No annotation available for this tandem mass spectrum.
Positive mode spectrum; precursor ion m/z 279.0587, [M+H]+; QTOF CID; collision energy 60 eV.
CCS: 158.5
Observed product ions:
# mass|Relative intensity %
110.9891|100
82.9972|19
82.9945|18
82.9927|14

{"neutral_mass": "278.0525", "precursor_ion": "C13H12FN2O2S+", "fragments": "110.9891 C5H3OS+; 82.9945 C4H3S+", "formula": "C13H11FN2O2S", "rdbe": "9", "groups": "amide; benzene ring; thiophene; aryl fluoride", "smiles": "NC(=O)C(NC(=O)c1ccsc1)c1ccc(F)cc1"}
